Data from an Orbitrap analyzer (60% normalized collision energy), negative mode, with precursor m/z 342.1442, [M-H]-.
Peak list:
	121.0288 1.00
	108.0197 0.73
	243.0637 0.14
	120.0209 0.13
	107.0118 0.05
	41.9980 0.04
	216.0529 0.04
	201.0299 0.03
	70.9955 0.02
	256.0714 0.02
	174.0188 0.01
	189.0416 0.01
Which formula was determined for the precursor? C18H20N3O4-. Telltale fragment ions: 41.9980 = cyanate. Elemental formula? C18H21N3O4. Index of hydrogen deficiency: 10. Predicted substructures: ester, amide, methoxy, benzene ring, pyrazole. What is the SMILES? COC(=O)c1ccc(C(=O)Nc2cnn(CC3CCCCO3)c2)cc1.
